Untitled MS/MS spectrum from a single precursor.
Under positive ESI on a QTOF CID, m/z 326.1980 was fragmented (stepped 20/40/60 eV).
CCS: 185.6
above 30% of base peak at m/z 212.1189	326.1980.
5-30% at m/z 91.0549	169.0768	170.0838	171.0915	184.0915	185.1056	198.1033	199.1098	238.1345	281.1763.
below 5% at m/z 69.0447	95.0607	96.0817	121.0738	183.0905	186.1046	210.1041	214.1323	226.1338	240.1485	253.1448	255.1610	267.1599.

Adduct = [M+H]+
Formula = C18H23N5O
Groups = amide, tertiary amine, aniline nitrogen, benzene ring, piperazine, pyrimidine
Smiles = CC(C(N)=O)N1CCN(c2ccnc(Cc3ccccc3)n2)CC1
Name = 2-[4-(2-benzylpyrimidin-4-yl)piperazin-1-yl]propanamide
